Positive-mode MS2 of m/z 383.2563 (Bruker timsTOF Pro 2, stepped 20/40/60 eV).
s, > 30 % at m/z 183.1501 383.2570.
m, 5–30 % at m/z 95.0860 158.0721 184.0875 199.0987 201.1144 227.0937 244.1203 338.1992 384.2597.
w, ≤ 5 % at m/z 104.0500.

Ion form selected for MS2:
[M+H]+
What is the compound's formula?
C21H30N6O
Structure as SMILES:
C1Cn2c(nnc2-c2ccccc2)CN1C(=O)NCC1(CN(C)C)CCCC1
